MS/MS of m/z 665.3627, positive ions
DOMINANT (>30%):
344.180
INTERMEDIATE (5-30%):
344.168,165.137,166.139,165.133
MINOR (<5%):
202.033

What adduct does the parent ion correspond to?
[2M+Na]+
Composition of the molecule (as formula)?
C17H27N3OS
Key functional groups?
tertiary amine, urea, thioether, benzene ring, pyrrolidine
Which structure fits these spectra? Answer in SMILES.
CCN(C)CC1CCN(C(=O)NCc2ccc(SC)cc2)C1
Instrument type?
Bruker timsTOF Pro 2
Energy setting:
60 eV
CCS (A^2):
260.0
